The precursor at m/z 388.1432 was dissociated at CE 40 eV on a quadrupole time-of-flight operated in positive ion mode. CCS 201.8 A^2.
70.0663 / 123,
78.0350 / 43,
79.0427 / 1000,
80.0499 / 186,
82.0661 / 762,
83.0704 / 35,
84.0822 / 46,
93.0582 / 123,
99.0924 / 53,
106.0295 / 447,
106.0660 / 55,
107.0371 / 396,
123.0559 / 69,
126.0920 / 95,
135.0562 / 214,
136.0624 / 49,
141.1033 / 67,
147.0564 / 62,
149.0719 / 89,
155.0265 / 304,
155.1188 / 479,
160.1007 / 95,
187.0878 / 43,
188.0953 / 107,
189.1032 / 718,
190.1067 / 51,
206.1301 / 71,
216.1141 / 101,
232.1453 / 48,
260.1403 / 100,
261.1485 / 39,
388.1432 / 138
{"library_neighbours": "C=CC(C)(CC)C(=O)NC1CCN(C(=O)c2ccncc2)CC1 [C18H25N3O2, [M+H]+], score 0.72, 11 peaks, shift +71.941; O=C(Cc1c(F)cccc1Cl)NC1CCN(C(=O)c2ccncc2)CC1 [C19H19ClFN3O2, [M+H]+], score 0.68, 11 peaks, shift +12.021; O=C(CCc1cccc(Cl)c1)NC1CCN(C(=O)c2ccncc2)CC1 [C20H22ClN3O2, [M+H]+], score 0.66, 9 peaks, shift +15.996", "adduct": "[M+H]+", "candidate_formulas": "C14H25F3N3O2PS (+0.5 ppm), C20H22ClN3O3 (+2.5 ppm), C26H17N3O (-3.2 ppm), C10H26ClN9OS2 (-8.0 ppm), C15H24F3NO5S (+8.3 ppm); 110 CHNOPSFCl formulas within 10 ppm", "formula": "C20H22ClN3O3", "smiles": "CC(Oc1ccccc1Cl)C(=O)NC1CCN(C(=O)c2ccncc2)CC1", "name": "2-(2-chlorophenoxy)-N-[1-(pyridine-4-carbonyl)piperidin-4-yl]propanamide"}
